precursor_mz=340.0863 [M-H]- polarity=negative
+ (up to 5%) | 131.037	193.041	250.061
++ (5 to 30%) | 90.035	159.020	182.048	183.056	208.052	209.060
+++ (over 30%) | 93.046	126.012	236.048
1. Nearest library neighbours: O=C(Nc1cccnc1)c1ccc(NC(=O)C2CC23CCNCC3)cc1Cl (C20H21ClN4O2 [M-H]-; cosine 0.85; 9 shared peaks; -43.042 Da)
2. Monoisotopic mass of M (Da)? 341.0931
3. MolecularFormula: C18H16ClN3O2
4. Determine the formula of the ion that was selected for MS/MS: C18H15ClN3O2-
5. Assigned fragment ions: 208.052 C12H6N3O-; 159.020 C8H3N2O2-; 126.012 C6H5ClN-; 93.046 C5H5N2-; 90.035 C6H4N-
6. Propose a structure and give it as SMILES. C#CCCCC(=O)Nc1ccc(C(=O)Nc2cccnc2)c(Cl)c1
7. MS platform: Bruker timsTOF Pro 2
8. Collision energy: 60 eV
9. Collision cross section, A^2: 186.9
